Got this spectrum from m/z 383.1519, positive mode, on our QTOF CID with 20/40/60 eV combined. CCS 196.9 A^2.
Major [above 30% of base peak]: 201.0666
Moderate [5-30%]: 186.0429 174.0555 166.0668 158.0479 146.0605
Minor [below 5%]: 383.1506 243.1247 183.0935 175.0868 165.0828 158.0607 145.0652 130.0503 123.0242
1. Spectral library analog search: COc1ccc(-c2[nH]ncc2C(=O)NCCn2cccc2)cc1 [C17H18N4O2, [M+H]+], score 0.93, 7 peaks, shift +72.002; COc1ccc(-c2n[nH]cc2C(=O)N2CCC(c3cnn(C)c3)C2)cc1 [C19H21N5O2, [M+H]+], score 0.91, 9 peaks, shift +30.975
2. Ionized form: [M+H]+
3. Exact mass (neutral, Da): 382.1441
4. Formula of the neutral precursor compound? C20H19FN4O3
5. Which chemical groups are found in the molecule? amide; methoxy; benzene ring; pyrazole; aryl fluoride
6. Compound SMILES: COc1ccc(-c2n[nH]cc2C(=O)NCCNC(=O)c2ccc(F)cc2)cc1
